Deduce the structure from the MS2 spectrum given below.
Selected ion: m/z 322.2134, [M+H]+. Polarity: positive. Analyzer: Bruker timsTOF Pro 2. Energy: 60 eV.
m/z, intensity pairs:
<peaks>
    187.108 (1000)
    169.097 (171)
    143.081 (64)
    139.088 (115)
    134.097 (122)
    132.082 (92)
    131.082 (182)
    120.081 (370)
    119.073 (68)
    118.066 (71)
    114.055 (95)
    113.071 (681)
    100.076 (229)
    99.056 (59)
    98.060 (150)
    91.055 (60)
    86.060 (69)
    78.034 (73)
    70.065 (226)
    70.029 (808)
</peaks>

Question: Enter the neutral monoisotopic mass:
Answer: 321.2052
Question: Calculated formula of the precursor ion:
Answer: C17H28N3O3+
Question: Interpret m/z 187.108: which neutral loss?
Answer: C9H13N
Question: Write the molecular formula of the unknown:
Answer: C17H27N3O3
Question: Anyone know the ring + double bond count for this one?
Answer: 6
Question: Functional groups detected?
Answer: alcohol, aniline nitrogen, urea, benzene ring, morpholine
Question: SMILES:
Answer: CCN(CCNC(=O)N1CCOCC1CO)c1ccccc1C
